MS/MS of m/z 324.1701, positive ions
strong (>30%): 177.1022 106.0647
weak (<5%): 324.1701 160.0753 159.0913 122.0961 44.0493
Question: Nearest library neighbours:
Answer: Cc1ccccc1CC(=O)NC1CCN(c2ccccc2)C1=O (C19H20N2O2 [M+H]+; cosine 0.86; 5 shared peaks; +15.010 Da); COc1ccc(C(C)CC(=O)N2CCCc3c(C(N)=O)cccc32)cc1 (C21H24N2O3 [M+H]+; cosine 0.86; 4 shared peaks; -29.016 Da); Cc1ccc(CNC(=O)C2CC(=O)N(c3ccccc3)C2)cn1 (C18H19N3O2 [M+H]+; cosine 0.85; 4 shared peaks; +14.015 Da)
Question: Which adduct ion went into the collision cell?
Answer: [M+H]+
Question: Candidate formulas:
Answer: C11H22F5N3O2 (-1.2 ppm), C19H21N3O2 (-1.7 ppm), C14H21F4N3O (+2.3 ppm), C12H18FN9O (+3.1 ppm); 14 CHNOPSFCl formulas within 5 ppm
Question: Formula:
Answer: C19H21N3O2
Question: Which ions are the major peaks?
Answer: 177.1022 C10H13N2O+, 160.0753 C10H10NO+, 106.0647 C7H8N+, 44.0493 C2H6N+
Question: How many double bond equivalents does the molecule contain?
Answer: 11
Question: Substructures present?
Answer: lactam; urea; benzene ring
Question: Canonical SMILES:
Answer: Cc1cc(C)cc(NC(=O)NC2CCN(c3ccccc3)C2=O)c1
Question: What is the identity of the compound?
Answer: 1-(3,5-DIMETHYLPHENYL)-3-(2-OXO-1-PHENYLPYRROLIDIN-3-YL)UREA
Question: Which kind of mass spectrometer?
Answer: Orbitrap ID-X
Question: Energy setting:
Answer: merged NCE 15/20/60
